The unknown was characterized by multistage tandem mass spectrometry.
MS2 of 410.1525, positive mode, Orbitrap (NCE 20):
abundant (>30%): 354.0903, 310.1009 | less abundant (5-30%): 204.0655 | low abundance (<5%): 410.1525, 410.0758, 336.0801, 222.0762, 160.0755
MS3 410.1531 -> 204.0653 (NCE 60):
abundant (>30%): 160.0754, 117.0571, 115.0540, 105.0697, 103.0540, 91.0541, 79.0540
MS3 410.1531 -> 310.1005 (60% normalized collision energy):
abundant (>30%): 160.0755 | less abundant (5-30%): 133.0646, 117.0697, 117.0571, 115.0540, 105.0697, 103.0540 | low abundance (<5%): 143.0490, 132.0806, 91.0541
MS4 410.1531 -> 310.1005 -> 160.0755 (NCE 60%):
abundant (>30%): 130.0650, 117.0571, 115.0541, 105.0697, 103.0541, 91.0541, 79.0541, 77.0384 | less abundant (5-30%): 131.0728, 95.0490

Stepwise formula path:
C22H24N3O3S+ -(C11H14N2S)-> C11H10NO3+
C22H24N3O3S+ -(C5H8O2)-> C17H16N3OS+ -(C7H6N2S)-> C10H10NO+
Q: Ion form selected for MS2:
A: [M+H]+
Q: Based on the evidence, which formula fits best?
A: C22H23N3O3S
Q: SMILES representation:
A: CC(C)(C)OC(=O)N1CCc2cccc(C(=O)Nc3nc4ccccc4s3)c2C1
